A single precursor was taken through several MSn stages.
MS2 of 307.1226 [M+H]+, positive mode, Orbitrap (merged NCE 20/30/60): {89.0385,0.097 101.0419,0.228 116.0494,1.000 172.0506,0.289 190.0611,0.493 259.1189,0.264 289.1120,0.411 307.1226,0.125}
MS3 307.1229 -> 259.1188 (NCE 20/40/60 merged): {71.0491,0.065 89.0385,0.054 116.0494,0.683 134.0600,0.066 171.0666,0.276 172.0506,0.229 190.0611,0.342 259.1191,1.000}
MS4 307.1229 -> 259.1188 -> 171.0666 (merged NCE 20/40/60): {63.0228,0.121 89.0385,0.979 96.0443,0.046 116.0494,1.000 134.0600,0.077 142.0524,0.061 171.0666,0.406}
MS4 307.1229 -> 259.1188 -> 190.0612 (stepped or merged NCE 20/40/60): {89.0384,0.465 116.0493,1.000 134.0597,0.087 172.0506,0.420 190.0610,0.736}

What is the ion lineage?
C14H19N4O2S+ -(CH4S)-> C13H15N4O2+ -(C4H8O2)-> C9H7N4+
1. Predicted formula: C14H18N4O2S
2. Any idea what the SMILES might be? S(C)CCC(CO)NC(=O)c1cc(-c2ccccn2)n[nH]1
